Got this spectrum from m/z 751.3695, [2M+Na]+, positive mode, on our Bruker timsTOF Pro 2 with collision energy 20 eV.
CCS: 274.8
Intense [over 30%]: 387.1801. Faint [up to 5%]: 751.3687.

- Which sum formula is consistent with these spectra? C21H24N4O2
- Assign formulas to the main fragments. 387.1801 C21H24N4NaO2+
